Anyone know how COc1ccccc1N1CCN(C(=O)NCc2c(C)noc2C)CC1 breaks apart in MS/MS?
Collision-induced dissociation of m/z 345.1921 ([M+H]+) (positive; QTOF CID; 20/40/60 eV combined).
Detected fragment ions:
<pre>
110.0605 : 33 "C6H8NO+"
118.0657 : 53 "C8H8N+"
120.0449 : 147 "C7H6NO+"
121.0533 : 70
134.0604 : 30 "C8H8NO+"
150.0920 : 218 "C9H12NO+"
193.1345 : 1000 "C11H17N2O+"
219.1135 : 84 "C12H15N2O2+"
</pre>
Collision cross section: 179.8
